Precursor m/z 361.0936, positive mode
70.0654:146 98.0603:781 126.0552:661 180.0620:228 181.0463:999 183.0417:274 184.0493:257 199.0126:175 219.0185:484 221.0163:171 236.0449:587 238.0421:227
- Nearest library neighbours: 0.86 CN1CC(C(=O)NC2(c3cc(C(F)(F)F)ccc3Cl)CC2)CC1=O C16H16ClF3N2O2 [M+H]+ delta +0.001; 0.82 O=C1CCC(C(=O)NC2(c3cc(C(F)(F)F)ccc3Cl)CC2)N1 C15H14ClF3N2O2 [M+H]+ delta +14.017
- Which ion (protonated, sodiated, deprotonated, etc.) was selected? [M+H]+
- Formulas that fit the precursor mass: C12H26ClN2O2PS2 (+0.4 ppm), C12H18ClN6O3P (-0.9 ppm), C16H16ClF3N2O2 (+3.0 ppm), C12H20F3N2O3PS (-5.9 ppm); 125 CHNOPSFCl formulas within 10 ppm
- Formula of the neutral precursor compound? C16H16ClF3N2O2
- Key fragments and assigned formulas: 236.0449 C10H10ClF3N+; 219.0185 C10H7ClF3+; 199.0126 C10H6ClF2+; 184.0493 C10H7F3+; 180.0620 C10H8F2N+; 126.0552 C6H8NO2+; 98.0603 C5H8NO+; 70.0654 C4H8N+
- Name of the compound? N-{1-[2-chloro-5-(trifluoromethyl)phenyl]cyclopropyl}-2-oxopiperidine-4-carboxamide
- Canonical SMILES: O=C1CC(C(=O)NC2(c3cc(C(F)(F)F)ccc3Cl)CC2)CCN1
- Instrument: Bruker timsTOF Pro 2
- CE: 40 eV
- Collision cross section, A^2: 178.3
